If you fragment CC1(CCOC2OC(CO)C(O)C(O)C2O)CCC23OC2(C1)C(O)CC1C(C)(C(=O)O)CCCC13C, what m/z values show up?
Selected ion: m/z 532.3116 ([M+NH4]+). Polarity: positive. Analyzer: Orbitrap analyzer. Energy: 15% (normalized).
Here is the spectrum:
253.1956 (2)
271.2062 (9)
273.2222 (2)
289.2170 (18)
299.2013 (12)
317.2119 (33)
335.2223 (100)
353.2322 (2)
